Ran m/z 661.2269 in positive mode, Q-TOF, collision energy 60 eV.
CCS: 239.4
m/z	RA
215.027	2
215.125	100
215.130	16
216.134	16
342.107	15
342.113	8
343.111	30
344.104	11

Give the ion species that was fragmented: [2M+Na]+
Molecule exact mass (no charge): 319.1200
Precursor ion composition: C30H36Cl2N10NaO2+
What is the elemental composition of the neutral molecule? C15H18ClN5O
Degree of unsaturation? 9
What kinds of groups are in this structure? amide; piperidine; aryl chloride
SMILES: CN(C(=O)c1cc(Cl)c[nH]1)C1CCCN(c2cccnn2)C1
